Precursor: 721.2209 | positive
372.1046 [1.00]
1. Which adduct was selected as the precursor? [2M+Na]+
2. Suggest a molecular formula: C16H14F3N5O
3. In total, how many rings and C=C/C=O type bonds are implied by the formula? 11
4. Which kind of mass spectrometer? Bruker timsTOF Pro 2
5. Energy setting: 20 eV
6. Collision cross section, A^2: 256.9
